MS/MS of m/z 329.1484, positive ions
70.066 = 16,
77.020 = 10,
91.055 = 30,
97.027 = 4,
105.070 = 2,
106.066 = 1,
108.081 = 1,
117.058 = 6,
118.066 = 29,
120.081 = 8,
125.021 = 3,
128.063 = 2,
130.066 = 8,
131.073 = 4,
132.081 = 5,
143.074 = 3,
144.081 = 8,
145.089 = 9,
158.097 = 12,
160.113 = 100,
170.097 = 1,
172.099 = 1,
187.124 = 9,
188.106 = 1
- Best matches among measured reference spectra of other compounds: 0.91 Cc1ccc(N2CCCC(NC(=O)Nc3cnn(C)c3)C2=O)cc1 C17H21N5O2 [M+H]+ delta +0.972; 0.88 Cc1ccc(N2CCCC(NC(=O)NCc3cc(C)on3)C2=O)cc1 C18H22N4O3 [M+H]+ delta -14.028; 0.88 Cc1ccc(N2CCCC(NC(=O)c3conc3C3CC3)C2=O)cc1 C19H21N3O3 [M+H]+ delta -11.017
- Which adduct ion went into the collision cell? [M+H]+
- Exact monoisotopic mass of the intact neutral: 328.1399
- Formula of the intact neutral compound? C16H19F3N2O2
- Major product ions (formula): 158.097 C8H13FNO+; 145.089 C7H12FNO+; 144.081 C7H11FNO+; 130.066 C9H8N+; 117.058 C5H8FNO+; 91.055 C7H7+; 77.020 C3H3F2+; 70.066 C4H8N+
- Resolved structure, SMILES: Cc1ccc(N2CCCC(NC(=O)CCC(F)(F)F)C2=O)cc1
- Substance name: 4,4,4-trifluoro-N-[1-(4-methylphenyl)-2-oxopiperidin-3-yl]butanamide
- Instrument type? Bruker timsTOF Pro 2
- Which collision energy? 60 eV
- Collision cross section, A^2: 174.1
